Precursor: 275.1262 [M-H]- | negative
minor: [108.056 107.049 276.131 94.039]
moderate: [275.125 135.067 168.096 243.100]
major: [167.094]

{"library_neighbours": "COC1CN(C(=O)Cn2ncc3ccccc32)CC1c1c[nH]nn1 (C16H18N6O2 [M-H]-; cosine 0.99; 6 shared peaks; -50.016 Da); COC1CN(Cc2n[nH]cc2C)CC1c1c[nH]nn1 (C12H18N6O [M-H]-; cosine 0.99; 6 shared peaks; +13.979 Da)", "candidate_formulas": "C12H16N6O2 (0.0 ppm), C14H19F3O2 (-0.9 ppm), C7H17ClN10 (+3.1 ppm); 22 CHNOPSFCl formulas within 10 ppm", "formula": "C12H16N6O2", "fragments": "243.100 C11H11N6O-, 167.094 C7H11N4O-, 135.067 C6H7N4-", "name": "1-[(3S,4S)-3-methoxy-4-(1H-1,2,3-triazol-4-yl)pyrrolidin-1-yl]-2-(1H-pyrazol-1-yl)ethan-1-one", "smiles": "COC1CN(C(=O)Cn2cccn2)CC1c1c[nH]nn1", "instrument": "Bruker timsTOF Pro 2", "collision_energy": "20/40/60 eV combined", "ccs": "183.1"}
